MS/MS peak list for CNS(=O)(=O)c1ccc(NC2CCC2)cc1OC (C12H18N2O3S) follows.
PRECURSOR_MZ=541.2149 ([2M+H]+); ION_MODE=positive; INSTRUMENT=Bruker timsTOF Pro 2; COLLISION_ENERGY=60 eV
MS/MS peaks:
mz:117.0584 ab:13, mz:118.0655 ab:18, mz:131.0736 ab:13, mz:138.0554 ab:21, mz:146.0966 ab:36, mz:164.0712 ab:31, mz:192.1023 ab:100
Ion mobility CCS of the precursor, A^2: 284.2
